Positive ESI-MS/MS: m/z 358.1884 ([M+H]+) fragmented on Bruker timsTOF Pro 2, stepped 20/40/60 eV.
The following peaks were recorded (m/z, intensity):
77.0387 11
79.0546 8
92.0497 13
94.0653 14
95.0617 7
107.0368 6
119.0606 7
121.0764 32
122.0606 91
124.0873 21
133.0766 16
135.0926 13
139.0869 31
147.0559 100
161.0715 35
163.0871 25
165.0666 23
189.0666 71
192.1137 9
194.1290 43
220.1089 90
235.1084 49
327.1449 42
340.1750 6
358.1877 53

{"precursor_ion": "C18H24N5O3+", "formula": "C18H23N5O3", "rdbe": "10", "groups": "amide, lactam, methoxy, pyridine, pyrazole", "smiles": "COc1cccc(CNC(=O)C2CCC(=O)N(C)C2c2ccnn2C)n1"}
